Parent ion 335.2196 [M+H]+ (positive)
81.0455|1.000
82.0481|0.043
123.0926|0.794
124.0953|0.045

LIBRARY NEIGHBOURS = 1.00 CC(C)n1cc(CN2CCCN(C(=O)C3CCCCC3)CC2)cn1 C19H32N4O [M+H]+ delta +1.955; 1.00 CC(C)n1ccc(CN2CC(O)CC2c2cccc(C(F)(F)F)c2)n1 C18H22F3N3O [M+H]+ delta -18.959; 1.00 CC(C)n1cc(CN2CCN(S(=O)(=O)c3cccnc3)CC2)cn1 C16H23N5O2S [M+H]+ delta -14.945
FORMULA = C16H26N6O2
RDBE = 7
GROUPS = methoxy, tertiary amine, pyrrolidine, pyrazole
SMILES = C1C(OC)CN(Cc2cnn(C(C)C)c2)C1c1n[nH]c(=O)n1CC
INSTRUMENT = Bruker timsTOF Pro 2
COLLISION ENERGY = 40 eV
CCS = 182.1
